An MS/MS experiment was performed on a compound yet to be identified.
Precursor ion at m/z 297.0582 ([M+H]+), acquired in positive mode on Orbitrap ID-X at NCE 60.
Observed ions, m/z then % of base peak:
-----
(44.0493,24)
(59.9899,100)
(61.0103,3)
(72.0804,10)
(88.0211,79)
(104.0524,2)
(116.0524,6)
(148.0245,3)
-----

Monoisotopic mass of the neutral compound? 296.0509
PRECURSOR_FORMULA: C10H21N2S4+
Main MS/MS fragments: 148.0245 C5H10NS2+, 116.0524 C5H10NS+, 88.0211 C3H6NS+, 72.0804 C4H10N+, 44.0493 C2H6N+
Fragment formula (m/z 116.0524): C5H10NS+
Loss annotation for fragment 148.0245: C5H11NS2
From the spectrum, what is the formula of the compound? C10H20N2S4
Determine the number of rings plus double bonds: 2
Compound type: Organic nitrogen compounds > Organonitrogen compounds > Amines
Common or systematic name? disulfiram
Q: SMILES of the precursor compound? CCN(CC)C(=S)SSC(=S)N(CC)CC
